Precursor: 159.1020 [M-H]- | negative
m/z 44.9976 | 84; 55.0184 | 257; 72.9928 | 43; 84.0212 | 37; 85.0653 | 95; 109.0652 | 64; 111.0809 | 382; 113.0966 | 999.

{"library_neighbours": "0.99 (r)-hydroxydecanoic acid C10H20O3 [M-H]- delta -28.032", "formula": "C8H16O3", "fragments": "113.0966 C7H13O-, 111.0809 C7H11O-, 55.0184 C3H3O-", "groups": "carboxylic acid; alcohol", "name": "2-HYDROXYOCTANOIC ACID", "smiles": "CCCCCCC(O)C(=O)O", "instrument": "Orbitrap ID-X", "collision_energy": "NCE 60%"}
